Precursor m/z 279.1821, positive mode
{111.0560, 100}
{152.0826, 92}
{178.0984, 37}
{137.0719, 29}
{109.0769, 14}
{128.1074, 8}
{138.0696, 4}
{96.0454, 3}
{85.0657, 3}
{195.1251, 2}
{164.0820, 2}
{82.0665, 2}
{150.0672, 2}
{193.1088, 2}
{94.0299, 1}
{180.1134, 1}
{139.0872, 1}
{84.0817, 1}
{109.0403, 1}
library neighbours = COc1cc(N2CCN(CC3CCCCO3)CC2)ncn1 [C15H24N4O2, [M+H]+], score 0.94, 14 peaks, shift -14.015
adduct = [M+H]+
candidate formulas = C14H22N4O2 (+2.0 ppm), C14H30OS2 (+3.7 ppm), C12H27N2O3P (-4.0 ppm), C13H27ClN2O2 (-4.6 ppm); 7 CHNOPSFCl formulas within 10 ppm
formula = C14H22N4O2
smiles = COc1cc(N2CCN(CC3CCCO3)CC2)ncn1
instrument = Bruker timsTOF Pro 2
collision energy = 40 eV
ccs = 169.4
